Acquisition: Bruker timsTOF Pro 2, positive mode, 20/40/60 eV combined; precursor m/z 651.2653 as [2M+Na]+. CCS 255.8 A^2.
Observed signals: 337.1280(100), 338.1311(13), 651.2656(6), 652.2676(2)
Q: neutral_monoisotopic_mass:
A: 314.1379
Q: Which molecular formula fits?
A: C16H18N4O3
Q: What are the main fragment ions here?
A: 337.1280 C16H18N4NaO3+
